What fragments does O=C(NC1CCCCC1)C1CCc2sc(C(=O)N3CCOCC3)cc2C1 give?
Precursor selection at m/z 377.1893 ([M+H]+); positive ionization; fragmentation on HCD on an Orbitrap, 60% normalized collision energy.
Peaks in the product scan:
{"data": [[163.021, 1000, "C9H7OS+"], [70.029, 585, "C3H4NO+"], [114.055, 366, "C5H8NO2+"], [290.121, 362, "C16H20NO2S+"], [137.042, 354, "C8H9S+"], [191.016, 300, "C10H7O2S+"], [250.090, 297, "C13H16NO2S+"], [208.043, 279, "C10H10NO2S+"]]}
